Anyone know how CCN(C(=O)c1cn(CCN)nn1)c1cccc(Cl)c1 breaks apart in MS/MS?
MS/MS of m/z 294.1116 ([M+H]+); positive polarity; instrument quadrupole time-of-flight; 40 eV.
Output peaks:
  m_z=71.0608 i=66
  m_z=144.0797 i=31
  m_z=158.0603 i=23
  m_z=171.0557 i=100
  m_z=172.0645 i=45
  m_z=173.0716 i=57
  m_z=174.0914 i=33
  m_z=201.1025 i=91
